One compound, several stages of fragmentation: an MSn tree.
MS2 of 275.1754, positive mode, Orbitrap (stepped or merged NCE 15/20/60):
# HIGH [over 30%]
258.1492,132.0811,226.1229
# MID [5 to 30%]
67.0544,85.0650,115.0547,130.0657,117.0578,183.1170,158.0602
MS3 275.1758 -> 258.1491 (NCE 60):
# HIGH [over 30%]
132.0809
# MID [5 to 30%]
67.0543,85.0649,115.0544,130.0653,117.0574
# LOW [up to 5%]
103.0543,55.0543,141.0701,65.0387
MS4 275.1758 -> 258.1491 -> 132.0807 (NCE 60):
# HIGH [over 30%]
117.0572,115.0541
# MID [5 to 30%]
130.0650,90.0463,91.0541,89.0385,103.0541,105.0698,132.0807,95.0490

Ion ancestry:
C16H23N2O2+ -(H3N)-> C16H20NO2+ -(C7H10O2)-> C9H10N+
adduct	[M+H]+
formula	C16H22N2O2
smiles	COC1(CC(=O)NC2Cc3ccccc3C2N)CCC1
